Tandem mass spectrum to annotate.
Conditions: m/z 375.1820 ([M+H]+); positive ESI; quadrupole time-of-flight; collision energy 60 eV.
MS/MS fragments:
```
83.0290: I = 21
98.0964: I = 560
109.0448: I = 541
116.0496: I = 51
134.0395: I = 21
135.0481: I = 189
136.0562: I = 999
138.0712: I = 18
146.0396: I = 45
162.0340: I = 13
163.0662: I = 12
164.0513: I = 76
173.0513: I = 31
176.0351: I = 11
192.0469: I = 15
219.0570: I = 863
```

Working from [M+H]+: M = 375.1820 - 1.0073 = 374.1747 Da.
The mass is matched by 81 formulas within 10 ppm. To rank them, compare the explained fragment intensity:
C13H24FN8O2P +0.9 ppm, 100%
C19H23FN4O3 -1.9 ppm, 100%
C12H23FN10OS -3.7 ppm, 99%
C17H25F3N4S -1.3 ppm, 74%
C12H20F2N10O2 +2.3 ppm, 74%
Rather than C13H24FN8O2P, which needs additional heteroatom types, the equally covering C19H23FN4O3 is selected (-1.9 ppm, RDBE 10).
Observed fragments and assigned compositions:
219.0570 C11H8FN2O2+, loss of C8H16N2O
173.0513 C10H6FN2+, loss of C9H18N2O3
109.0448 C7H6F+, loss of C12H18N4O3; fluorobenzyl
98.0964 C6H12N+, loss of C13H12FN3O3
Structural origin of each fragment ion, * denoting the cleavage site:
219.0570 *C(=O)c1nn(-c2ccc(F)cc2C)cc1O
173.0513 *c1cn(-c2ccc(F)cc2C)nc1*
109.0448 *c1ccc(F)cc1C
98.0964 *CC1CCN(*)CC1
The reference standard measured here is N-[(1-acetylpiperidin-4-yl)methyl]-1-(4-fluoro-2-methylphenyl)-4-hydroxy-1H-pyrazole-3-carboxamide, C19H23FN4O3, CC(=O)N1CCC(CNC(=O)c2nn(-c3ccc(F)cc3C)cc2O)CC1.
